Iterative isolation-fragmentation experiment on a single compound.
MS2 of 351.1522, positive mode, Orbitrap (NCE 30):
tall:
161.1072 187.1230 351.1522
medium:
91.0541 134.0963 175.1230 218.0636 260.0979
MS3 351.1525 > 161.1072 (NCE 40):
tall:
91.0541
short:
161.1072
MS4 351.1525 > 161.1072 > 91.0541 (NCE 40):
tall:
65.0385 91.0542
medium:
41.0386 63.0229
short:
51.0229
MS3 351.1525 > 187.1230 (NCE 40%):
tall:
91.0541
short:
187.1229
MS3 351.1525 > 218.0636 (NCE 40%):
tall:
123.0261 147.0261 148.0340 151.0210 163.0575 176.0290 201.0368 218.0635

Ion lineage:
C21H23N2OS+ -(C11H10OS)-> C10H13N2+ -(C3H6N2)-> C7H7+
C21H23N2OS+ -(C9H11N)-> C12H12NOS+
Note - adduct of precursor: [M+H]+. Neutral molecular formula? C21H22N2OS. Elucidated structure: Cc1ccc2scc(N3CCN(Cc4ccccc4)CC3)c(=O)c2c1.
